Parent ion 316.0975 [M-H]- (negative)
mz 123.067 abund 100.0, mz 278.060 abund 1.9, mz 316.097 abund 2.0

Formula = C15H16ClN5O
Fragments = 123.067 C5H7N4-
Smiles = O=C(NC1CCc2c(Cl)cccc21)N1CCn2cnnc2C1
Instrument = Orbitrap ID-X
Collision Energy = 20% (normalized)
